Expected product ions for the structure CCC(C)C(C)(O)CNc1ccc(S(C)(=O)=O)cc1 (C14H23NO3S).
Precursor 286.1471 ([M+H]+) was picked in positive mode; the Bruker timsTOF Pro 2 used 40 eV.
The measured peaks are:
184.0429=1.00 [C8H10NO2S+]
105.0578=0.39 [C7H7N+]
133.0890=0.27 [C9H11N+]
212.0754=0.14 [C10H14NO2S+]
172.0417=0.10 [C7H10NO2S+]
132.0813=0.09 [C9H10N+]
93.0560=0.04
186.0355=0.03
121.0531=0.03
104.0495=0.03 [C7H6N+]
93.0600=0.03
CCS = 176.2
